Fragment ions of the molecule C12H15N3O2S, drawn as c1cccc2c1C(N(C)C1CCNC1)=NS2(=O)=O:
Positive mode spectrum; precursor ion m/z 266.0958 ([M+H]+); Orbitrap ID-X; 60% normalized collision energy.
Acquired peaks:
pic 41.038 intensité 10 "C3H5+"
pic 43.054 intensité 8 "C3H7+"
pic 68.049 intensité 11 "C4H6N+"
pic 69.044 intensité 8 "C3H5N2+"
pic 70.065 intensité 100 "C4H8N+"
pic 109.010 intensité 5
pic 130.040 intensité 8
pic 137.005 intensité 7
pic 164.016 intensité 5
pic 197.038 intensité 27 "C8H9N2O2S+"
pic 205.043 intensité 5 "C10H9N2OS+"
